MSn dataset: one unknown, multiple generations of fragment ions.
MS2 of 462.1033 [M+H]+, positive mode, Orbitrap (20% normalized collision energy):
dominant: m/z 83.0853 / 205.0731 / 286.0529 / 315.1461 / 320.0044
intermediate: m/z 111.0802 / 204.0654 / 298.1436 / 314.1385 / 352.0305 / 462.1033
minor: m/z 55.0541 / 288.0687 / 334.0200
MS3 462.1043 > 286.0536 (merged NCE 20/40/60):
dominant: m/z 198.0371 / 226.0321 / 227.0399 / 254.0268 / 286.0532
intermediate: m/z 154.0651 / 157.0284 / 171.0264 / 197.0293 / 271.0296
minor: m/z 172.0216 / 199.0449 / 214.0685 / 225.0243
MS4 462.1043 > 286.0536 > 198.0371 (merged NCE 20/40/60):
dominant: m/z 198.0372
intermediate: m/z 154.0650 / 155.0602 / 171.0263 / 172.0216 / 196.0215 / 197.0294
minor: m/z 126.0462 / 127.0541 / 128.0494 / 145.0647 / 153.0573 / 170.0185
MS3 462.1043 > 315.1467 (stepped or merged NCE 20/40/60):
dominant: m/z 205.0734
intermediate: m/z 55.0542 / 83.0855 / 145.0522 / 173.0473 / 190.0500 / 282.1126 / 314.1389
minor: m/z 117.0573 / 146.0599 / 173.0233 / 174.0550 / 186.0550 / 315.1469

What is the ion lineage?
C22H24NO6S2+ -(C4H3O2S2)-> C18H21NO4+
Q: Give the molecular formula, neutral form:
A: C22H23NO6S2
Q: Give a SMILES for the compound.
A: COC(=O)c1c(C)oc2ccc(N(C(=O)C3CCCCC3)S(=O)(=O)c3cccs3)cc12
Q: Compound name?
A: methyl 5-[(cyclohexylcarbonyl)(2-thienylsulfonyl)amino]-2-methyl-1-benzofuran-3-carboxylate
